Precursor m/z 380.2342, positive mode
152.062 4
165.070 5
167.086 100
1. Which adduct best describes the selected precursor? [M+H]+
2. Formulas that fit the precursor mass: C23H29N3O2 (+2.5 ppm), C15H34ClN7S (-4.1 ppm), C18H30ClN7 (+4.8 ppm), C16H34N3O5P (+8.7 ppm), C11H26F5N9 (+10.0 ppm); 35 CHNOPSFCl formulas within 10 ppm
3. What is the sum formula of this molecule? C23H29N3O2
4. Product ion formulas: 167.086 C13H11+, 165.070 C13H9+
5. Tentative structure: c1ccc(C(NC(=O)CCNC(=O)NC2CCCCC2)c2ccccc2)cc1
6. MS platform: Bruker timsTOF Pro 2
7. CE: 40 eV
8. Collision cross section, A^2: 206.9
